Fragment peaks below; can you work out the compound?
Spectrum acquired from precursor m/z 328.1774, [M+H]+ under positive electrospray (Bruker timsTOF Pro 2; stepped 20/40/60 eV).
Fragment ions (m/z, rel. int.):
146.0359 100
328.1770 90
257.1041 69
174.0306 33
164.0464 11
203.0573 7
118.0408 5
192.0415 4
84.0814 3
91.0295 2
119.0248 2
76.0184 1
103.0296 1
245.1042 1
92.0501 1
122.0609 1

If [M+H]+ is correct, the neutral compound is 328.1774 - 1.0073 = 327.1701 Da.
Against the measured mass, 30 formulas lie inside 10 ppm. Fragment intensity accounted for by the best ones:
C14H22FN5O3 -1.7 ppm, 98%
C17H21N5O2 +1.8 ppm, 98%
C12H22ClN9 +4.4 ppm, 98%
Fragments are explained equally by C17H21N5O2 and C12H22ClN9; identified formula C17H21N5O2 (+1.8 ppm, RDBE 10).
Sub-formulas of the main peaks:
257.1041 C13H13N4O2+, loss of pyrrolidine (C4H9N)
203.0573 C9H7N4O2+, loss of C8H15N
174.0306 C8H4N3O2+, loss of C9H18N2
146.0359 C7H4N3O+, loss of C10H18N2O
118.0408 C6H4N3+, loss of C11H18N2O2
84.0814 C5H10N+, loss of C12H12N4O2; tetrahydropyridinium (piperidine type)
Conclusion: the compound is O=C(c1cc2c(=O)[nH]cnc2cn1)N1CCCC(N2CCCC2)C1, formula C17H21N5O2.
